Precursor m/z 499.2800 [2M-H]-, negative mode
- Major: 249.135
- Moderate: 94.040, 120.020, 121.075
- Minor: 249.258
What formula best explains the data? C12H18N4O2. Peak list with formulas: 249.135 C12H17N4O2-; 121.075 C7H9N2-; 120.020 C5H2N3O-; 94.040 C4H4N3-. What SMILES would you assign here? CC1N(C(=O)Nc2ccnnc2)CCOC1(C)C. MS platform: Bruker timsTOF Pro 2. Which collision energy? 60 eV. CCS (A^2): 218.5.
